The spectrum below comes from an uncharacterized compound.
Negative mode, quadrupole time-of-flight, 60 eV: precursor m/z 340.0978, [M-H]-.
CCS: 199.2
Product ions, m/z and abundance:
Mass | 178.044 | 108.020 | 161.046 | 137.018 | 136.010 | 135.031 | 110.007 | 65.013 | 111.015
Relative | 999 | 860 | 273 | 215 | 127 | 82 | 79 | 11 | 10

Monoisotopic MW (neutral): 341.1059. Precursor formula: C15H14N7OS-. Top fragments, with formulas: 178.044 C8H8N3S-; 161.046 C7H5N4O-; 135.031 C5H3N4O-. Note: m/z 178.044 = C8H8N3S-. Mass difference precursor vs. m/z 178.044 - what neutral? C7H6N4O. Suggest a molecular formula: C15H15N7OS. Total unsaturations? 12. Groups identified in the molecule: thiophene, pyrimidine. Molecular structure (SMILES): Cc1nc(NC(C)c2nnc3c(=O)[nH]ccn23)c2c(C)csc2n1. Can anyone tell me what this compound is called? 3-[1-({2,5-dimethylthieno[2,3-d]pyrimidin-4-yl}amino)ethyl]-7H,8H-[1,2,4]triazolo[4,3-a]pyrazin-8-one.
